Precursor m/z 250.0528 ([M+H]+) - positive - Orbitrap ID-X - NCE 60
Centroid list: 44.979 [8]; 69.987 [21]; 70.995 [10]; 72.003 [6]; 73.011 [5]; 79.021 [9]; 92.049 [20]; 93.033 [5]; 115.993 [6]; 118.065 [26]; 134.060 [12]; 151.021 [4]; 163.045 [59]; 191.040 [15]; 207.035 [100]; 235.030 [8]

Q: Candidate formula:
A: C12H11NO3S
Q: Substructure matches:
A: carboxylic acid; methoxy; benzene ring; thiazole
Q: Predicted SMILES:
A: COc1ccc(-c2nc(C)c(C(=O)O)s2)cc1
